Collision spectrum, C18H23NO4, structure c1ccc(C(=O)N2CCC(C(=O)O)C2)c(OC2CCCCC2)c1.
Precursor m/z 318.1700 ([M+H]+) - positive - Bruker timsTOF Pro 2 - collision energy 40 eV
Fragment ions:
{"peakList": [[121.0292, 100, "C7H5O2+"], [116.0712, 35, "C5H10NO2+"], [98.0607, 20, "C5H8NO+"], [93.0340, 3, "C6H5O+"]]}
